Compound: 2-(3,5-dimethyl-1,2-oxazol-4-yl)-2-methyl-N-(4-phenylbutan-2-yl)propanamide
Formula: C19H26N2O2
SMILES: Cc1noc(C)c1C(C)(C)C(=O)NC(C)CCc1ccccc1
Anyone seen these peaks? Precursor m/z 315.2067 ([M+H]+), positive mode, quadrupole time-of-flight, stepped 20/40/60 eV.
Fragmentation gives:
MZ:
315.208, 218.154, 190.160, 183.113, 141.103, 138.092, 124.076, 98.061, 96.081, 91.055, 86.061
RelativeIntensity:
1000, 131, 209, 152, 20, 391, 34, 156, 154, 709, 77
Collision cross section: 174.6
